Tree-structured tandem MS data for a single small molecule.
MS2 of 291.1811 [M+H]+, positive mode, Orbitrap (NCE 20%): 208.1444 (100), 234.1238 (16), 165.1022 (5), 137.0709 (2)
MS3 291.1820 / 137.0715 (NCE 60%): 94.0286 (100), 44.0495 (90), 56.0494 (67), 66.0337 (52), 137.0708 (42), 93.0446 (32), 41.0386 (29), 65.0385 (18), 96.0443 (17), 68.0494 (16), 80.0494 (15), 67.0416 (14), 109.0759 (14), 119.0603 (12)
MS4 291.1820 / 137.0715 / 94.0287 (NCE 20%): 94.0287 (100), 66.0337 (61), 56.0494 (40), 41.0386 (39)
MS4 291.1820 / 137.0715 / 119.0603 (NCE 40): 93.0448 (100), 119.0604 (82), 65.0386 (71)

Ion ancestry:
C15H23N4O2+, minus C8H14N2O gives C7H9N2O+, minus C2H5N gives C5H4NO+
C15H23N4O2+, minus C8H14N2O gives C7H9N2O+, minus H2O gives C7H7N2+
Formula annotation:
C15H22N4O2
Elucidated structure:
CCOc1cccc(N2CCN(C(=O)NC3CC3)CC2)n1
